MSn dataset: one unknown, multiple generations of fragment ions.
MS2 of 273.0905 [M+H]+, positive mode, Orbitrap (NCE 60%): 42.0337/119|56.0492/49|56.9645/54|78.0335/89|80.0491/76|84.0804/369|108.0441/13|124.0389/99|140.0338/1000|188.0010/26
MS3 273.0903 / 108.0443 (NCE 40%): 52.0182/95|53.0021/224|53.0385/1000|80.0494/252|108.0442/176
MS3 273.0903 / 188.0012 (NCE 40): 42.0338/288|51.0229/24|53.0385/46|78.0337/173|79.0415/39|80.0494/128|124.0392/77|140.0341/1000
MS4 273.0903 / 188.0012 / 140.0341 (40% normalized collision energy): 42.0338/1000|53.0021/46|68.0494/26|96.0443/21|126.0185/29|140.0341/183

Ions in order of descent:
C11H17N2O4S+, minus C5H11NO3S gives C6H6NO+
C11H17N2O4S+, minus C5H11N gives C6H6NO4S+, minus OS gives C6H6NO3+
Question: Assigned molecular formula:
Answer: C11H16N2O4S
Question: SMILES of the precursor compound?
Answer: Cn1cc(S(=O)(=O)N2CCCCC2)cc1C(=O)O
